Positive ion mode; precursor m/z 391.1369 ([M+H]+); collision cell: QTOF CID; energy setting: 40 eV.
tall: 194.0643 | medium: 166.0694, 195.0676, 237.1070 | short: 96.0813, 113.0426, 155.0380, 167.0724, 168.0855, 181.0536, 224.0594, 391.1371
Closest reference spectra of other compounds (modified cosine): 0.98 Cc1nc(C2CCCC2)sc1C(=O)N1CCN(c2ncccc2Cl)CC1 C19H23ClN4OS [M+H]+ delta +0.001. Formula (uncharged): C19H23ClN4OS. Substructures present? amide, pyridine, piperazine, thiazole, aryl chloride. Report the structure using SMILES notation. Cc1nc(C2CCCC2)sc1C(=O)N1CCN(c2ccc(Cl)cn2)CC1.
